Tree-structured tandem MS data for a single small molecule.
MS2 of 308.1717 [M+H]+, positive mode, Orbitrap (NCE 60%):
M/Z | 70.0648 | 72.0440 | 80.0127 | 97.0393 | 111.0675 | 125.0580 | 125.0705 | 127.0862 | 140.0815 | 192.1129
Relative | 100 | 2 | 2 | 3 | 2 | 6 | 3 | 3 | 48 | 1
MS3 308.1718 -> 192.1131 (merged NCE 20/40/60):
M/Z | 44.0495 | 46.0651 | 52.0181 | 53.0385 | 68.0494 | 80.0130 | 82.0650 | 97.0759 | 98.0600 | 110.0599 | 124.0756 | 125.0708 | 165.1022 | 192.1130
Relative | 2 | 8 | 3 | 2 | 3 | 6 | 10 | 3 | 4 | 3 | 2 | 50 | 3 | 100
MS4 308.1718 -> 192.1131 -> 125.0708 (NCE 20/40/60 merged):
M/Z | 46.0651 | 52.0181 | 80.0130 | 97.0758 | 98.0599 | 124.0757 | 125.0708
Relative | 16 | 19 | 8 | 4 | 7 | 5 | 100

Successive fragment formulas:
C14H22N5O3+ -(C4H8N2O2)-> C10H14N3O+ -(C4H5N)-> C6H9N2O+
1. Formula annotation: C14H21N5O3
2. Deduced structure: CC(=O)NCC(=O)N1CCC(Oc2ccc(N(C)C)nn2)C1
